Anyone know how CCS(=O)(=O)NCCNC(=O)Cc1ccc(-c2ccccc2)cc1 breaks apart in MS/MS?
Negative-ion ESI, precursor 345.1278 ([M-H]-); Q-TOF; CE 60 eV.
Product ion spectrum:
63.963[29]
64.971[42]
75.987[5]
78.973[8]
79.982[24]
91.982[77]
105.013[6]
108.012[10]
122.016[3]
123.024[100]
151.053[8]
167.086[19]
193.063[5]
193.069[5]
